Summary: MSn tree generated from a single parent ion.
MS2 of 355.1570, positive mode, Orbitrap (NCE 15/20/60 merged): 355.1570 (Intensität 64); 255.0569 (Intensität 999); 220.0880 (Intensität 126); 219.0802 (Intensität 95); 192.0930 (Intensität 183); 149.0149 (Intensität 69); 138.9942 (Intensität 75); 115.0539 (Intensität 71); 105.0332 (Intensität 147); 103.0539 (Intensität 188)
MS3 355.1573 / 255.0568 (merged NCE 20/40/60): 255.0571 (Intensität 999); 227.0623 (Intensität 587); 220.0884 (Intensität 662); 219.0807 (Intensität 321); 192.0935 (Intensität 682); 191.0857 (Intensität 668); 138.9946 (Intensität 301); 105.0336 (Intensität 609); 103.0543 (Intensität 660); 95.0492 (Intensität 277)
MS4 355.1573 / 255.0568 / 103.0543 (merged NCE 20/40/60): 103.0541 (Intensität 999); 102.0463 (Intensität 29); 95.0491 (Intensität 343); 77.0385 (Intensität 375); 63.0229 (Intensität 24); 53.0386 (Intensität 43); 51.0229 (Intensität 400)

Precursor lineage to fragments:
C21H24ClN2O+, minus C5H12N2 gives C16H12ClO+, minus C8H5ClO gives C8H7+
ADDUCT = [M+H]+
FORMULA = C21H23ClN2O
SMILES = CN1CCN(C2=C(c3ccccc3)CCOc3cc(Cl)ccc32)CC1
